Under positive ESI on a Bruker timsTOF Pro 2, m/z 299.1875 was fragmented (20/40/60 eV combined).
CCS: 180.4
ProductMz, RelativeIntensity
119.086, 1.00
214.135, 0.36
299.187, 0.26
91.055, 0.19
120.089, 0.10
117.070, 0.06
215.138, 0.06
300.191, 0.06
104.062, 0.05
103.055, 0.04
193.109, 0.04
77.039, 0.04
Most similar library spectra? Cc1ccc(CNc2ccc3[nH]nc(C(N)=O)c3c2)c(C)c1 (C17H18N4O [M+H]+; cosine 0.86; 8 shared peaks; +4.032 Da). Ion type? [M+H]+. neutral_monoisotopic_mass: 298.1794. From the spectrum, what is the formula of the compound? C17H22N4O. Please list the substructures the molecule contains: amide, benzene ring, pyrazole. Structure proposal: Cc1ccc(C)c(CNc2cnn(CC(=O)NC3CC3)c2)c1. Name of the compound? N-cyclopropyl-2-(4-{[(2,5-dimethylphenyl)methyl]amino}-1H-pyrazol-1-yl)acetamide.
